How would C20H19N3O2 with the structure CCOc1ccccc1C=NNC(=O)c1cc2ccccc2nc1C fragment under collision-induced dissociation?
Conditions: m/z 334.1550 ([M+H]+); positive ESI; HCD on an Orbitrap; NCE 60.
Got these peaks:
(95.013) 5;
(115.054) 20;
(129.057) 14 C9H7N+;
(130.065) 45 C9H8N+;
(142.065) 100 C10H8N+;
(143.073) 79 C10H9N+;
(144.080) 79 C10H10N+;
(157.076) 59 C10H9N2+;
(158.084) 13 C10H10N2+;
(169.076) 22 C11H9N2+;
(170.060) 50 C11H8NO+;
(185.071) 86 C11H9N2O+
